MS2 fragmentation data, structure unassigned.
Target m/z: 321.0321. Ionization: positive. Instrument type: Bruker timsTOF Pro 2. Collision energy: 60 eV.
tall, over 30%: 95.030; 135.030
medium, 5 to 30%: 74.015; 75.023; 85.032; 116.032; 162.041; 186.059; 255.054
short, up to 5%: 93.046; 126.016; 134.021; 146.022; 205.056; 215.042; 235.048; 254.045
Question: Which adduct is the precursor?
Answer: [M+H]+
Question: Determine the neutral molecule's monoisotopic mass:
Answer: 320.0243
Question: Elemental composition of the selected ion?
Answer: C12H9F4N2O2S+
Question: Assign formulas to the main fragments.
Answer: 146.022 C6H3F3N+, 75.023 C6H3+, 74.015 C6H2+
Question: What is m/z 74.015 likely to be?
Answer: C6H2+
Question: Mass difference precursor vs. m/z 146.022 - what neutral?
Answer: C6H6FNO2S
Question: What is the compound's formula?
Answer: C12H8F4N2O2S
Question: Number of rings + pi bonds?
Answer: 8
Question: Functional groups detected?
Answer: aniline nitrogen, sulfonamide, benzene ring, pyridine, trifluoromethyl, aryl fluoride
Question: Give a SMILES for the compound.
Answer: O=S(=O)(Nc1cc(C(F)(F)F)ccn1)c1cccc(F)c1
Question: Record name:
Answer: 3-fluoro-N-[4-(trifluoromethyl)pyridin-2-yl]benzene-1-sulfonamide
